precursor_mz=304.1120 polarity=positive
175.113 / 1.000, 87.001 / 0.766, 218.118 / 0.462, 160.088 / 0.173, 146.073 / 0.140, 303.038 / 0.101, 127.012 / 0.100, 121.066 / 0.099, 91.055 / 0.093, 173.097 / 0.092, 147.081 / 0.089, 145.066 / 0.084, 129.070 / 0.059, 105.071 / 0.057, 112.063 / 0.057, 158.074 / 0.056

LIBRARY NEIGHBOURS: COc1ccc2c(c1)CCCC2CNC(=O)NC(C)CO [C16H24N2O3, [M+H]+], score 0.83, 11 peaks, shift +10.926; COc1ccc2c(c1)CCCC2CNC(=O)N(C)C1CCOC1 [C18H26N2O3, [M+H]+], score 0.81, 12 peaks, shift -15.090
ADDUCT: [M+H]+
FORMULA: C15H17N3O2S
PRECURSOR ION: C15H18N3O2S+
DIAGNOSTIC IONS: 91.055 = benzyl/tropylium
SMILES: O=C(NCC1CCCc2cc(OC)ccc21)c1cnns1
NAME: N-[(6-methoxy-1,2,3,4-tetrahydronaphthalen-1-yl)methyl]-1,2,3-thiadiazole-5-carboxamide
INSTRUMENT: Bruker timsTOF Pro 2
COLLISION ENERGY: 20/40/60 eV combined
CCS: 167.8
